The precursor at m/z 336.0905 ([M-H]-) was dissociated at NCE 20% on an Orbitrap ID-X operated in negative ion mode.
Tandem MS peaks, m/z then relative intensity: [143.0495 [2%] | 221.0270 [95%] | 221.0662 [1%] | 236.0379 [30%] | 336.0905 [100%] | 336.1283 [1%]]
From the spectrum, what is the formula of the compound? C16H19NO5S. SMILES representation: COc1ccc(S(=O)(=O)NC(C(=O)O)C(C)C)c2ccccc12.
